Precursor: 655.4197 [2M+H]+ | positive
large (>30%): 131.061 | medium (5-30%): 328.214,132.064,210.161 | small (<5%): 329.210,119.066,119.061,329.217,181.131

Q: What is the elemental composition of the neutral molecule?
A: C18H25N5O
Q: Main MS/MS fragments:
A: 328.214 C18H26N5O+, 210.161 C11H20N3O+, 131.061 C8H7N2+
Q: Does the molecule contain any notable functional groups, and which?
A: tertiary amine; urea; pyridine; piperidine; pyrrolidine; pyrazole
Q: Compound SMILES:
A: CN1CCCC2(CCN(C(=O)NCc3cnn4ccccc34)C2)C1
Q: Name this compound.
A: 7-methyl-N-({pyrazolo[1,5-a]pyridin-3-yl}methyl)-2,7-diazaspiro[4.5]decane-2-carboxamide
Q: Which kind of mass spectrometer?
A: Bruker timsTOF Pro 2
Q: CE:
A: 40 eV
Q: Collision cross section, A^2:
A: 239.9
